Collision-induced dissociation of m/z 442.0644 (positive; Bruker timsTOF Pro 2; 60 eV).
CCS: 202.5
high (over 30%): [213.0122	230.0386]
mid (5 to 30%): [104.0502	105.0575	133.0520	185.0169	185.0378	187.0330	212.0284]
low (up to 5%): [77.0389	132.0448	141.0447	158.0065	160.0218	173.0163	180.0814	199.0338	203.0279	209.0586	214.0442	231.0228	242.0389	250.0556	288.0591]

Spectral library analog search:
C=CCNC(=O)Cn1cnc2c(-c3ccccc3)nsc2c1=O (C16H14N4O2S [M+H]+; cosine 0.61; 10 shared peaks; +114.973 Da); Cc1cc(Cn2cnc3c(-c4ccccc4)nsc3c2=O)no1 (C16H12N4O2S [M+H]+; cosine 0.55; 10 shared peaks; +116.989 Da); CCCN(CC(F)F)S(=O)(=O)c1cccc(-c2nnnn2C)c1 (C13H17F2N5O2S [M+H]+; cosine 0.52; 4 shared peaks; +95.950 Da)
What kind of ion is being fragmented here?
[M+H]+
Neutral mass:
441.0565
Chemical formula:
C19H15N5O4S2
Give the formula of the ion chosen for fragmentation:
C19H16N5O4S2+
Characteristic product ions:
77.0389 = phenyl
Structural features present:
amide; sulfonamide; benzene ring; pyrimidine
Give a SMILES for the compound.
c1ccc(NC(=O)Cn2cnc3c(-c4ccccc4)nsc3c2=O)cc1S(N)(=O)=O
